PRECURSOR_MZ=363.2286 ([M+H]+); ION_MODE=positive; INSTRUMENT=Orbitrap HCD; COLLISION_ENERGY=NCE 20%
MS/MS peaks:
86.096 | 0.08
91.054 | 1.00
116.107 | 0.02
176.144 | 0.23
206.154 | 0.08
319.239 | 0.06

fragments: 206.154 C13H20NO+, 176.144 C12H18N+, 91.054 C7H7+
formula: C20H30N2O4
rdbe: 7
class: Benzenoids / Benzene and substituted derivatives
smiles: O=CC(CCCC)NC(=O)C(CC(C)C)NC(=O)OCc1ccccc1
name: calpeptin
